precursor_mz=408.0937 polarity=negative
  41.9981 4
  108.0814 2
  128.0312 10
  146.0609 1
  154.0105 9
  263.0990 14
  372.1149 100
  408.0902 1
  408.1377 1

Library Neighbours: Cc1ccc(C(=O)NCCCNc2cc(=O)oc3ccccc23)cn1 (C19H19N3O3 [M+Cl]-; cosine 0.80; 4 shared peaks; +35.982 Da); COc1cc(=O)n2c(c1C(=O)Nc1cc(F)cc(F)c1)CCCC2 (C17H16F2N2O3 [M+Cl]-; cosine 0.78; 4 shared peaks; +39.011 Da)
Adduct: [M+Cl]-
Candidate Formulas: C19H17F2N3O3 (+1.3 ppm), C9H18F3N9O2S (-3.6 ppm), C15H24N3O4PS (+4.8 ppm); 55 CHNOPSFCl formulas within 5 ppm
Formula: C19H17F2N3O3
Fragments: 372.1149 C19H16F2N3O3-; 154.0105 C7H2F2NO-; 128.0312 C6H4F2N-
Neutral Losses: ClH (hydrogen chloride) to 372.1149
Smiles: C(C#C)NC(=O)C(=O)c1c(C)c(C(=O)Nc2ccc(F)c(F)c2)n(C)c1C
Name: GLP-26
Instrument: Orbitrap ID-X
Collision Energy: stepped or merged NCE 15/20/60
